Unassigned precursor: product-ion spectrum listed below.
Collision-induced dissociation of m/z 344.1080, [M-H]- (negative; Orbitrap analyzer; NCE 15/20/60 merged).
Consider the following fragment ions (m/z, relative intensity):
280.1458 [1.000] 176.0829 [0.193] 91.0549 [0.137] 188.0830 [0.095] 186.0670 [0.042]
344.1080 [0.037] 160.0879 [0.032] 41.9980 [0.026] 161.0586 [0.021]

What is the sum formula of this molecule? C17H19N3O3S. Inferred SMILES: Cc1cc2c(cc1NC(=O)Cc1ccccc1)N(C)S(=O)(=O)N2C.
